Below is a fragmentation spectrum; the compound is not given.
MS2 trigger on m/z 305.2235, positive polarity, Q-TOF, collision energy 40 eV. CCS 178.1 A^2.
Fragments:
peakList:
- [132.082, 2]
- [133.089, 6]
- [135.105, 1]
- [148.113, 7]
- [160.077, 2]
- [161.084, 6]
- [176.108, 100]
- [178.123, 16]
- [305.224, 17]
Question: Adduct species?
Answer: [M+H]+
Question: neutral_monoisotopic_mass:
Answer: 304.2151
Question: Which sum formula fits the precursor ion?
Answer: C18H29N2O2+
Question: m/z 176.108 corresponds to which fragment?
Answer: C11H14NO+
Question: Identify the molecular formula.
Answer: C18H28N2O2
Question: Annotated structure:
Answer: CCc1nc(C(C)C)ccc1C(=O)N1CCCC(C)(O)CC1
